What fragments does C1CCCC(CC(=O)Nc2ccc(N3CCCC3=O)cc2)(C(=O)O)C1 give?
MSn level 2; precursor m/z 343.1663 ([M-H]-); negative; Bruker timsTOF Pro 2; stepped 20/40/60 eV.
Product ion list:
106.054 (2, C6H6N2-), 133.041 (2, C7H5N2O-), 167.071 (27, C9H11O3-), 175.088 (74, C10H11N2O-), 299.176 (17, C18H23N2O2-), 325.155 (22, C19H21N2O3-), 343.167 (100, C19H23N2O4-)
CCS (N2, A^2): 193.7
